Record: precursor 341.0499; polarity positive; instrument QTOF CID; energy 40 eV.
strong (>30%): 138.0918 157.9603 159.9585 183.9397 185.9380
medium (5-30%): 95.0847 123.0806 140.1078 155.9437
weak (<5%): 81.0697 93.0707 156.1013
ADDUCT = [M+H]+
FORMULA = C14H17BrN2O3
FRAGMENTS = 183.9397 C6H3BrNO+, 157.9603 C5H5BrN+, 156.1013 C8H14NO2+, 155.9437 C5H3BrN+, 140.1078 C8H14NO+, 138.0918 C8H12NO+, 123.0806 C8H11O+, 95.0847 C7H11+
SMILES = O=C(O)CCC1CCCCN1C(=O)c1ccncc1Br
NAME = 3-[1-(3-bromopyridine-4-carbonyl)piperidin-2-yl]propanoic acid
